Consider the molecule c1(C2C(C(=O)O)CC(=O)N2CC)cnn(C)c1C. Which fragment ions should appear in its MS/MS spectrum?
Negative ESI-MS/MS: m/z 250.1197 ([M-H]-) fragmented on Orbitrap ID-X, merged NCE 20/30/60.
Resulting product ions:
126.055 : 2 "C6H8NO2-", 135.092 : 11 "C8H11N2-", 250.119 : 100 "C12H16N3O3-"
